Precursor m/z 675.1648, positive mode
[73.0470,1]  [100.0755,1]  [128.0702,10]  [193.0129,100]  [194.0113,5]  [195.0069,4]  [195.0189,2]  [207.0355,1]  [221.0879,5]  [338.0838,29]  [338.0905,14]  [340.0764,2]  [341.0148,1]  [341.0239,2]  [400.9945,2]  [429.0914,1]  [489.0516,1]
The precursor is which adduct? [2M+H]+. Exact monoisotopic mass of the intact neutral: 337.0784. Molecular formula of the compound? C16H16FNO4S. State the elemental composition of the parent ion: C32H33F2N2O8S2+. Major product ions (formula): 128.0702 C6H10NO2+. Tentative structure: c1(C)c(C(=O)N2CCOC(CC(=O)O)C2)sc2ccc(F)cc12. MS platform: Bruker timsTOF Pro 2. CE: 40 eV. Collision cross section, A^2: 241.8.
